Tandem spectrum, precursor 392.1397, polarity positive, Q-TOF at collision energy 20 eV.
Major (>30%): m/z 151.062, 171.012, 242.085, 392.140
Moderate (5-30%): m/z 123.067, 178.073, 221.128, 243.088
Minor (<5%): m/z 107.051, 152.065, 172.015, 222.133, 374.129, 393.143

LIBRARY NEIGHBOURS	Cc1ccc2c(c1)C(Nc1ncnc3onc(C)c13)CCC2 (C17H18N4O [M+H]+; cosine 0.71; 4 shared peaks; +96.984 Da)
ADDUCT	[M+H]+
NEUTRAL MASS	391.1314
FORMULA	C17H21N5O4S
SMILES	COc1ccc(S(=O)(=O)NC(c2nc(-c3ccn(C)n3)no2)C(C)C)cc1
